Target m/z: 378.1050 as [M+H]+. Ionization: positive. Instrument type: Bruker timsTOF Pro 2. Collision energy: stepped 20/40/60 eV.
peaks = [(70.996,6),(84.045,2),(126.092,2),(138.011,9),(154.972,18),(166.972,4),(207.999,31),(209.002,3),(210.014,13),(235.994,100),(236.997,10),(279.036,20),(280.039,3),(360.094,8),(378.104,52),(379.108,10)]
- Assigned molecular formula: C18H20ClN3O2S
- Ring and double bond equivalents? 10
- Substructures: amide, lactam, benzene ring, thiazole, aryl chloride
- Molecular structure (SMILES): Cc1nc(-c2cccc(Cl)c2)sc1C(=O)NC1CCN(C(C)C)C1=O
- Which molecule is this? 2-(3-chlorophenyl)-4-methyl-N-[2-oxo-1-(propan-2-yl)pyrrolidin-3-yl]-1,3-thiazole-5-carboxamide
